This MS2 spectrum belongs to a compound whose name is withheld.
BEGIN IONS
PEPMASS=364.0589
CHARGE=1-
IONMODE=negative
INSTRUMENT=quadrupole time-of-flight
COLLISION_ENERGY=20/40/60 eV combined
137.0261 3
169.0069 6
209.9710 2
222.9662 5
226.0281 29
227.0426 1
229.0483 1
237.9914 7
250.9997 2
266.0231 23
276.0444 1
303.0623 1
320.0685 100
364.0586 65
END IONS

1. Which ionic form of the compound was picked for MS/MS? [M-H]-
2. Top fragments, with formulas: 320.0685 C16H15ClNO4-; 226.0281 C10H9ClNO3-; 169.0069 C8H6ClO2-
3. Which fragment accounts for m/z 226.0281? C10H9ClNO3-
4. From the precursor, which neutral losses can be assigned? CO2 (carbon dioxide) to 320.0685
5. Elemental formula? C17H16ClNO6
6. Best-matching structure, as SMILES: Cc1oc(CN(C)C(=O)c2cc(Cl)c3c(c2)OCCO3)cc1C(=O)O
7. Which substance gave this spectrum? 5-{[1-(8-chloro-2,3-dihydro-1,4-benzodioxin-6-yl)-N-methylformamido]methyl}-2-methylfuran-3-carboxylic acid
